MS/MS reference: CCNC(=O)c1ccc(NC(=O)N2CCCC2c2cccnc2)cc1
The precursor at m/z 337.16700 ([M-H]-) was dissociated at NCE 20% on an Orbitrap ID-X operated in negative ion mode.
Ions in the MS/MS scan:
ProductMz INTENSITY label
41.99809 0.22 CNO-
147.09229 0.13 C9H11N2-
189.06622 0.35 C10H9N2O2-
337.16656 1.00 C19H21N4O2-
